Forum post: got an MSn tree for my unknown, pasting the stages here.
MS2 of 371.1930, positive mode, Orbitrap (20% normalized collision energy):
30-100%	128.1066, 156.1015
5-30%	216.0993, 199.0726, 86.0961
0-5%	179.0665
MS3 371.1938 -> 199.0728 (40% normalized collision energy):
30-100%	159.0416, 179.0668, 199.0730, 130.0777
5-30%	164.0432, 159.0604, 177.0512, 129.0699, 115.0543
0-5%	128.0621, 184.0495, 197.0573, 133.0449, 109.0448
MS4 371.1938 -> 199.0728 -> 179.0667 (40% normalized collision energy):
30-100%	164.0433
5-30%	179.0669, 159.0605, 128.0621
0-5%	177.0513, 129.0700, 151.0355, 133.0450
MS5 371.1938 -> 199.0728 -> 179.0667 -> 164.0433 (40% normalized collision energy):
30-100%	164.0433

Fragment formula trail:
C19H26F3N2O2+ -(C8H16N2O2)-> C11H10F3+ -(FH)-> C11H9F2+ -(CH3)-> C10H6F2+
Q: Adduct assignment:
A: [M+H]+
Q: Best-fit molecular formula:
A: C19H25F3N2O2
Q: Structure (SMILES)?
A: CCC(C)C(NC(C)=O)C(=O)NC1CC(c2ccc(C(F)(F)F)cc2)C1
